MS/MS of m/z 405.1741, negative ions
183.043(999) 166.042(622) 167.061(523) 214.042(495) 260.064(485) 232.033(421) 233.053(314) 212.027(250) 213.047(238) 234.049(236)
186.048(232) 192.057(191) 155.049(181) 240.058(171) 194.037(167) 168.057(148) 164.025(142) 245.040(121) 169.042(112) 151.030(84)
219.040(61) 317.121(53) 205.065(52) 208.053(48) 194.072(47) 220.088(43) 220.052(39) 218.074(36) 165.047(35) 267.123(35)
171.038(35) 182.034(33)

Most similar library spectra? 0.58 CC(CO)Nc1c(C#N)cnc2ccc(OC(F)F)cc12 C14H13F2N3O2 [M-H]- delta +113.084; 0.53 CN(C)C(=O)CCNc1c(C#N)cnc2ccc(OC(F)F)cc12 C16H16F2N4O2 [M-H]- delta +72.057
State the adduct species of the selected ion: [M-H]-
Which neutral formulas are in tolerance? C16H23FN10S (+0.5 ppm), C20H24F2N4O3 (-0.7 ppm), C14H29ClF2N4O5 (+4.7 ppm), C20H24F6N2 (-7.4 ppm), C13H27ClN10OS (+8.7 ppm); 126 CHNOPSFCl formulas within 10 ppm
Empirical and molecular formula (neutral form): C20H24F2N4O3
Molecular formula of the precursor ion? C20H23F2N4O3-
m/z 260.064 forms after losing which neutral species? C7H15NO2
2D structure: COCC(O)CN1CCC(Nc2c(C#N)cnc3ccc(OC(F)F)cc23)CC1
Which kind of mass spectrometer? Bruker timsTOF Pro 2
CE: 60 eV
CCS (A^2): 202.5
